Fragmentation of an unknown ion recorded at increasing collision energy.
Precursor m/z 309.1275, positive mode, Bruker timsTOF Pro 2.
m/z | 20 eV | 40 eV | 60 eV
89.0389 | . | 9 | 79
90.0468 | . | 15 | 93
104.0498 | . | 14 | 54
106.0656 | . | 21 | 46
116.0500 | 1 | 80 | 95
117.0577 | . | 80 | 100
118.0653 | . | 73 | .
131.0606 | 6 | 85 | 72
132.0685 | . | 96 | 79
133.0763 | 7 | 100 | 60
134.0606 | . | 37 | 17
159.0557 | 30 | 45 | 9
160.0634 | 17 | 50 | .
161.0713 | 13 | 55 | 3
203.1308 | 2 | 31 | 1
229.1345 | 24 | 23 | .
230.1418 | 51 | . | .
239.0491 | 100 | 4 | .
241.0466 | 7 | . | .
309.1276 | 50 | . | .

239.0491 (C10H11N2O3S+) is most intense at low collision energy but is overtaken by 117.0577 (C8H7N+) at high collision energy.
adduct	[M+H]+
fragments	239.0491 C10H11N2O3S+, 230.1418 C14H18N2O+, 229.1345 C14H17N2O+, 203.1308 C13H17NO+, 161.0713 C9H9N2O+, 160.0634 C9H8N2O+, 159.0557 C9H7N2O+, 134.0606 C8H8NO+
formula	C15H20N2O3S
smiles	CS(=O)(=O)N1CCc2c(NC(=O)C(C)C3CC3)cccc21
